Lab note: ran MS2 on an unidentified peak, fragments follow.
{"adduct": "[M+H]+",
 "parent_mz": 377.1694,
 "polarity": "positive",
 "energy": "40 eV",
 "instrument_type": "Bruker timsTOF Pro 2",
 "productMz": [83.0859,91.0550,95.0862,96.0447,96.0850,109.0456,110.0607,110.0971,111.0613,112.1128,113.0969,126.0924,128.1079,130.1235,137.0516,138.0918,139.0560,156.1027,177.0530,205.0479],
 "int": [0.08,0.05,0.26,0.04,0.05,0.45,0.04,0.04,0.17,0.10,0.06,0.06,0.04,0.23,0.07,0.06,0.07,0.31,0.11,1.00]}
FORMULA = C17H23F3N2O4
GROUPS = alcohol; methoxy; urea; benzene ring; pyrrolidine; trifluoromethyl
SMILES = COc1cccc(OC(F)(F)F)c1CNC(=O)N1CC(C)C(C)(CO)C1
